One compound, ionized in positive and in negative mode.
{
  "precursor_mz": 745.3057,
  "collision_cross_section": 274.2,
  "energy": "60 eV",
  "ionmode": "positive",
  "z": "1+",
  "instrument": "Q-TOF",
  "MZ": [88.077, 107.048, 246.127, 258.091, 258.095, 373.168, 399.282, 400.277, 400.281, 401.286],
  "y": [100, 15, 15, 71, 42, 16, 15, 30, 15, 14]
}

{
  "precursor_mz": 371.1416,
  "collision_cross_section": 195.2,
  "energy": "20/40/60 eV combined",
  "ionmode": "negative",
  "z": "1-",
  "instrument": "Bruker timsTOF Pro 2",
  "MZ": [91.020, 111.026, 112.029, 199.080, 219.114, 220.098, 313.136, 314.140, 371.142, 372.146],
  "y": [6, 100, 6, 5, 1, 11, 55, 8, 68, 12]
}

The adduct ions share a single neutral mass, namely 372.1492 from 745.3057 as [2M+H]+, 372.1489 from 371.1416 as [M-H]-.
formula	C20H21FN2O4
fragments	from the [M-H]- precursor, 313.136 C18H18FN2O2-, 199.080 C13H10FN-, 111.026 C6H4FO-
smiles	O=C(COc1ccc(F)cc1)Nc1ccc(CC(=O)N2CCOCC2)cc1
